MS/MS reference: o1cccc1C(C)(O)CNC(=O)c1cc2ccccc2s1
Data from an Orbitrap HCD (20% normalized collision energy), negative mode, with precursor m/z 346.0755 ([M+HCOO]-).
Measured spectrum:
41.998,5 <CNO-> | 44.998,7 | 133.012,2 <C8H5S-> | 166.050,21 <C8H8NO3-> | 232.043,11 <C12H10NO2S-> | 300.069,100 <C16H14NO3S->
